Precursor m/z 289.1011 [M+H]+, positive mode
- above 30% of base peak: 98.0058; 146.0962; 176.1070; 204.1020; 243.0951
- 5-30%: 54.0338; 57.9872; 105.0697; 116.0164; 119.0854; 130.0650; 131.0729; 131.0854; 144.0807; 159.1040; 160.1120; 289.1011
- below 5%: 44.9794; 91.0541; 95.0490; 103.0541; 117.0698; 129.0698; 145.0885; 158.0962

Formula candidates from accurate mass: C13H10F2N6 (+1.1 ppm), C15H16N2O2S (+2.0 ppm), C14H18ClFO3 (+3.4 ppm); 22 CHNOPSFCl formulas within 5 ppm. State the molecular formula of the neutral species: C15H16N2O2S. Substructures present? carboxylic acid; tertiary amine; benzene ring; thiazole. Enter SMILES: Cc1cccc2c1CCN(Cc1nccs1)C2C(=O)O. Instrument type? Orbitrap ID-X, MSn scans merged into one pseudo-MS2. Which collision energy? merged NCE 20/30/40/60.
